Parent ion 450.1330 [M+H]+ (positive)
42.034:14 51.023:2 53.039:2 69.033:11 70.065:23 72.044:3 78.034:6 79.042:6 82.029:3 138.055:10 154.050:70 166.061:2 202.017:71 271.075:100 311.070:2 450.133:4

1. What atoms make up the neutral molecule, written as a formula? C20H23N3O7S
2. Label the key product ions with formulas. 271.075 C11H15N2O4S+; 202.017 C7H8NO4S+; 70.065 C4H8N+
3. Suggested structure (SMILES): COC(=O)c1cc(S(=O)(=O)N2CCCC2C(=O)Nc2ccc3c(c2)OCCO3)cn1C
4. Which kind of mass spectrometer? Orbitrap ID-X, MSn scans merged into one pseudo-MS2
5. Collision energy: merged NCE 20/30/40/60
